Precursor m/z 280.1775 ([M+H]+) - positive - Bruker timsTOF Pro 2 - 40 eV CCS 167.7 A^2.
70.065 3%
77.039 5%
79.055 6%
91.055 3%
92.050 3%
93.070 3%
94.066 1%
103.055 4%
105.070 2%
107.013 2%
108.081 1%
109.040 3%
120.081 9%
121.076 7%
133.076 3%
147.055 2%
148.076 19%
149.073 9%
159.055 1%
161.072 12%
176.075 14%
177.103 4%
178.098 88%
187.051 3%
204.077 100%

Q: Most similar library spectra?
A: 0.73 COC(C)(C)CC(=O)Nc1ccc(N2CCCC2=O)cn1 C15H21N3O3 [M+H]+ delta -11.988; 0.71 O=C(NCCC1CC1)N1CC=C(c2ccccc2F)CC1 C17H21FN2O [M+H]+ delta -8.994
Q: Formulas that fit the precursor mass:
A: C13H21N5O2 (+2.5 ppm), C11H26N3O3P (-3.4 ppm), C12H26ClN3O2 (-4.1 ppm), C13H29NOS2 (+4.2 ppm); 8 CHNOPSFCl formulas within 10 ppm
Q: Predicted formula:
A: C13H21N5O2
Q: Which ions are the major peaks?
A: 204.077 C10H10N3O2+; 178.098 C9H12N3O+; 161.072 C9H9N2O+; 149.073 C8H9N2O+; 148.076 C9H10NO+
Q: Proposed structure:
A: CC(C)NC(=O)N1CCCC(c2cc(C(N)=O)[nH]n2)C1
